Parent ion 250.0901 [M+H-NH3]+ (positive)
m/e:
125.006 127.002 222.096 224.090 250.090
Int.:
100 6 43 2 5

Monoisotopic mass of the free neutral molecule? 266.1089
Which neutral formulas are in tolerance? C13H18N2O2S (+1.8 ppm), C12H20ClFO3 (+3.3 ppm), C10H17ClF2N4 (-6.0 ppm); 20 CHNOPSFCl formulas within 10 ppm
Best-fit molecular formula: C13H18N2O2S
Major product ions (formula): 222.096 C12H16NOS+; 125.006 C6H5OS+
In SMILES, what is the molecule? C1CCCC1(C(N)=O)N(C)C(=O)c1cscc1C
Instrument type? Bruker timsTOF Pro 2
Which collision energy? 20 eV
CCS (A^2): 152.3
